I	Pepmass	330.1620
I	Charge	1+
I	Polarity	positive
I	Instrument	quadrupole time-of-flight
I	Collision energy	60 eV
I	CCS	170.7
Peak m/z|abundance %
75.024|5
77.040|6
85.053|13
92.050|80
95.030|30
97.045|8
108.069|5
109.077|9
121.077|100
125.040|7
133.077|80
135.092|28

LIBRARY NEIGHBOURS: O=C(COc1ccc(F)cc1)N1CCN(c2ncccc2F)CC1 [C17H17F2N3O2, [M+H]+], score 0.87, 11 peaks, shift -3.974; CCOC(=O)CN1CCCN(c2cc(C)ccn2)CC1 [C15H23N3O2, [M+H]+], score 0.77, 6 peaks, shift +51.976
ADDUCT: [M+H]+
CANDIDATE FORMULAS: C18H20FN3O2 (+2.3 ppm), C13H29ClNO4P (+7.4 ppm), C13H18F3N7 (-8.7 ppm), C17H28ClNOS (-10.0 ppm); 43 CHNOPSFCl formulas within 10 ppm
FORMULA: C18H20FN3O2
FRAGMENTS: 135.092 C8H11N2+; 133.077 C8H9N2+; 121.077 C7H9N2+; 95.030 C6H4F+; 85.053 C4H7NO+
NAME: 2-(4-fluorophenoxy)-1-[4-(6-methylpyridin-2-yl)piperazin-1-yl]ethan-1-one
SMILES: Cc1cccc(N2CCN(C(=O)COc3ccc(F)cc3)CC2)n1
